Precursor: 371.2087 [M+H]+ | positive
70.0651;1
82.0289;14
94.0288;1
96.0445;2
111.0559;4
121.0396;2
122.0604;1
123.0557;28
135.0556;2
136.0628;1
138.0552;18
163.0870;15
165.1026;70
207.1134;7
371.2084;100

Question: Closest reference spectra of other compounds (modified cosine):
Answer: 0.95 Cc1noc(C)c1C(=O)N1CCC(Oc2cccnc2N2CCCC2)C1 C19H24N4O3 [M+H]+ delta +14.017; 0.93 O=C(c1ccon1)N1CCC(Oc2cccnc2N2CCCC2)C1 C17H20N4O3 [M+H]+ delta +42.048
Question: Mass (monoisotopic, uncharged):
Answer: 370.2005
Question: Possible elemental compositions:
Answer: C13H26N10OS (+0.7 ppm), C20H26N4O3 (+2.5 ppm), C16H30F3N2O2P (+4.7 ppm), C25H26N2O (-8.3 ppm), C16H22N10O (+9.8 ppm); 55 CHNOPSFCl formulas within 10 ppm
Question: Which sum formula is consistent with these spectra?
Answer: C20H26N4O3
Question: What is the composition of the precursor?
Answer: C20H27N4O3+
Question: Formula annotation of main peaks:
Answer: 207.1134 C11H15N2O2+, 165.1026 C9H13N2O+, 163.0870 C9H11N2O+, 138.0552 C7H8NO2+, 123.0557 C6H7N2O+, 111.0559 C5H7N2O+, 82.0289 C4H4NO+
Question: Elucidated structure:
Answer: CCc1onc(C)c1C(=O)N1CCC(Oc2cccnc2N2CCCC2)C1
Question: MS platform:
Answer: Bruker timsTOF Pro 2
Question: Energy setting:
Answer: 20/40/60 eV combined
Question: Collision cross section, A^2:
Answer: 187.5
